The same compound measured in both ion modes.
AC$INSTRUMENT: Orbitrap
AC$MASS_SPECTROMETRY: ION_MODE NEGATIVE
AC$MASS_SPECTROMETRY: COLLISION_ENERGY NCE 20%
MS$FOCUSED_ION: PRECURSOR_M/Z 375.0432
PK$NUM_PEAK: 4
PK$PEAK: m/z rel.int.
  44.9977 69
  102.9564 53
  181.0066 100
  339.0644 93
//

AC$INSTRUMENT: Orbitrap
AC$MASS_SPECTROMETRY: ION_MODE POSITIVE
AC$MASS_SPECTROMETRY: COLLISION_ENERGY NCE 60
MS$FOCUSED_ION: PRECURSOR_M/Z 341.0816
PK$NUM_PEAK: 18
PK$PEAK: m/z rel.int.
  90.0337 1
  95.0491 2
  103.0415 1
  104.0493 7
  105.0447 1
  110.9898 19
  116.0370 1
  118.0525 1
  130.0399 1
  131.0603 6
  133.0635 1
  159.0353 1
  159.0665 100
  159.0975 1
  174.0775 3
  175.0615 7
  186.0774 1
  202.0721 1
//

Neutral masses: 340.0738 from 375.0432 as [M+Cl]-; 340.0743 from 341.0816 as [M+H]+.
FORMULA: C15H12N6O2S
FRAGMENTS: from the [M+H]+ precursor, 174.0775 C8H8N5+, 110.9898 C5H3OS+
NAME: N-{[3-(1-methyl-1H-1,2,3-benzotriazol-6-yl)-1,2,4-oxadiazol-5-yl]methyl}thiophene-2-carboxamide
SMILES: Cn1nnc2ccc(-c3noc(CNC(=O)c4cccs4)n3)cc21
